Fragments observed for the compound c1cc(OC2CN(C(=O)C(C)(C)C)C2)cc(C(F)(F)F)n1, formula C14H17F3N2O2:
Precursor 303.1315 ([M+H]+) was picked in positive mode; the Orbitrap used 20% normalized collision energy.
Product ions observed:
Intense, > 30 %:
303.131	140.107	57.070
Moderate, 5–30 %:
248.089
Faint, ≤ 5 %:
164.032
